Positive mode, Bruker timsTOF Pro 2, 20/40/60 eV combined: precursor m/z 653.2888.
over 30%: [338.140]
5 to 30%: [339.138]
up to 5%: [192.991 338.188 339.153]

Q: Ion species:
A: [2M+Na]+
Q: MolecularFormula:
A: C16H18FN5O
